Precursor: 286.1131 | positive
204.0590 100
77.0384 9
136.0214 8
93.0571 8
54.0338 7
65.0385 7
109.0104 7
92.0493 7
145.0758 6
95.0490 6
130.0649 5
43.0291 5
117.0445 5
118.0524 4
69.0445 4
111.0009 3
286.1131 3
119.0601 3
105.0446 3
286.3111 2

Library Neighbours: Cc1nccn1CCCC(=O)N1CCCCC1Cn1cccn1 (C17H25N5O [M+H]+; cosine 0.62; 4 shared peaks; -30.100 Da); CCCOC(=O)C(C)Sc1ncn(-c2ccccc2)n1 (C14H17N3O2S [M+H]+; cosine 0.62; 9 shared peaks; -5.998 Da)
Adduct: [M+H-H2O]+
Candidate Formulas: C9H21NO10 (-0.5 ppm), C11H24ClFNO3P (-0.8 ppm), C19H14FN3 (-2.6 ppm), C14H17N5OS (+3.3 ppm); 19 CHNOPSFCl formulas within 5 ppm
Formula: C14H17N5OS
Fragments: 204.0590 C10H10N3S+; 136.0214 C7H6NS+; 77.0384 C6H5+
Diagnostic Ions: 77.0384 = phenyl
Rdbe: 9
Smiles: c1nn(CCC(=O)NNC(=S)Nc2ccccc2)cc1C
Name: 2-[3-(4-methyl-1H-pyrazol-1-yl)propanoyl]-N-phenylhydrazinecarbothioamide
Instrument: Orbitrap ID-X, MSn scans merged into one pseudo-MS2
Collision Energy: stepped or merged NCE 15/20/40/60
